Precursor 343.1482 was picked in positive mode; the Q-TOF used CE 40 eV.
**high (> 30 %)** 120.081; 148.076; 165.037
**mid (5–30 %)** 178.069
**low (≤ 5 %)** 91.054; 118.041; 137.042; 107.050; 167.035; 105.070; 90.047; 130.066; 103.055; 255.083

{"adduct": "[M+H]+", "formula": "C19H22N2O2S", "smiles": "CNC(=O)c1ccc(CN(C)C(=O)c2cc3c(s2)CCCC3)cc1", "name": "N-methyl-N-{[4-(methylcarbamoyl)phenyl]methyl}-4,5,6,7-tetrahydro-1-benzothiophene-2-carboxamide"}
